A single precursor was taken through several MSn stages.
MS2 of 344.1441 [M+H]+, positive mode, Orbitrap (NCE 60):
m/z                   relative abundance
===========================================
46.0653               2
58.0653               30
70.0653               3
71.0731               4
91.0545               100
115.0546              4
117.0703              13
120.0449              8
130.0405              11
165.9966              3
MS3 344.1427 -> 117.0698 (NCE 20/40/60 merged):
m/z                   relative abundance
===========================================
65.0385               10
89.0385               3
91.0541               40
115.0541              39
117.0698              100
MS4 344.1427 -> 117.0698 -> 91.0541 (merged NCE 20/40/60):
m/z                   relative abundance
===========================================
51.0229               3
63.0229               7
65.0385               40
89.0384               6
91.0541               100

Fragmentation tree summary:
C18H22N3O2S+ -(C9H13N3O2S)-> C9H9+ -(C2H2)-> C7H7+
So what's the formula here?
C18H21N3O2S
Resolved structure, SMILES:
CN(C)CC(Cc1ccccc1)NS(=O)(=O)c1ccc(C#N)cc1
